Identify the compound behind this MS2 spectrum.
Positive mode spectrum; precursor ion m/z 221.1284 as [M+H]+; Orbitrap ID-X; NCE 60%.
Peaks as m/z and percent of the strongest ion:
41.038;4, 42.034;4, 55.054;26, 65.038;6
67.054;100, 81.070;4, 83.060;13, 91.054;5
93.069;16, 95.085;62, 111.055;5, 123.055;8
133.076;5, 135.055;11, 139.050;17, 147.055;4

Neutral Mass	220.1212
Precursor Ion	C12H17N2O2+
Fragments	139.050 C6H7N2O2+; 135.055 C7H7N2O+; 123.055 C6H7N2O+; 95.085 C7H11+; 93.069 C7H9+; 83.060 C4H7N2+; 67.054 C5H7+; 55.054 C4H7+
Formula	C12H16N2O2
Rdbe	6
Groups	carboxylic acid; pyrazole
Smiles	Cn1cc(C(=O)O)c(C2CC3CCC2C3)n1
